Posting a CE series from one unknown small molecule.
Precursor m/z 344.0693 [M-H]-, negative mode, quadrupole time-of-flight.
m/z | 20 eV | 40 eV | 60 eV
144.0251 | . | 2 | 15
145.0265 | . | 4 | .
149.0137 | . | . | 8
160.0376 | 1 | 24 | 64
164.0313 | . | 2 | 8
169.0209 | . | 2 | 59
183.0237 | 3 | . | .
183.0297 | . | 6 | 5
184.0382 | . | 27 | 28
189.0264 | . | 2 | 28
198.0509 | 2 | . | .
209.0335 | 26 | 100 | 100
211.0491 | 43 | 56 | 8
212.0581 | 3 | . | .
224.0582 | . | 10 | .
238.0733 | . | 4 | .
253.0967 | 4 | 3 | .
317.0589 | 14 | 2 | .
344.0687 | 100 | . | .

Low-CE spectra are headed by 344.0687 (C14H13F3N3O2S-); high-CE spectra are headed by 209.0335 (C10H4F3N2-).
FRAGMENTS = 317.0589 C13H12F3N2O2S-, 211.0491 C10H6F3N2-, 209.0335 C10H4F3N2-, 189.0264 C10H3F2N2-, 169.0209 C10H2FN2-
FORMULA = C14H14F3N3O2S
SMILES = CC1(NS(=O)(=O)c2cnn(-c3cccc(C(F)(F)F)c3)c2)CC1
